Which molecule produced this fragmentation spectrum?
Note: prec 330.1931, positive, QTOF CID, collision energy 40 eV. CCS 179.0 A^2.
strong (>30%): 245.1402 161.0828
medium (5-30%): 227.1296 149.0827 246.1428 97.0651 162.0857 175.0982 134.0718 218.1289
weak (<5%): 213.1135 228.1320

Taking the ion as [M+H]+, the neutral mass is 330.1931 - 1.0073 = 329.1858 Da.
Considering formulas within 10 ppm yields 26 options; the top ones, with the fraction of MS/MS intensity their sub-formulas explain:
C17H23N5O2 +2.0 ppm, 88%
C15H28N3O3P -3.1 ppm, 91%
C16H28ClN3O2 -3.6 ppm, 84%
C15H22F3N5 +9.4 ppm, 81%
Coverage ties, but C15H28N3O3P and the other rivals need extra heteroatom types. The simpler C17H23N5O2 is right (+2.0 ppm; RDBE 9).
Fragment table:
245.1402 C13H17N4O+, loss of C4H7NO
227.1296 C13H15N4+, loss of C4H9NO2
175.0982 C9H11N4+, loss of C8H13NO2
161.0828 C8H9N4+, loss of C9H15NO2
149.0827 C7H9N4+, loss of C10H15NO2
134.0718 C7H8N3+, loss of C10H16N2O2
97.0651 C6H9O+, loss of C11H15N5O
Fragment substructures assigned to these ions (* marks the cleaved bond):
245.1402 *C(O)C1CCN(c2nnc(C)c(C)c2C#N)CC1
227.1296 *C(*)C1CCN(c2nnc(C)c(C)c2C#N)CC1
149.0827 *N(*)c1nnc(C)c(C)c1C#N
134.0718 *c1nnc(C)c(C)c1C#N
Note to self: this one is Cc1nnc(N2CCC(C(O)C(=O)NC3CC3)CC2)c(C#N)c1C, C17H23N5O2.
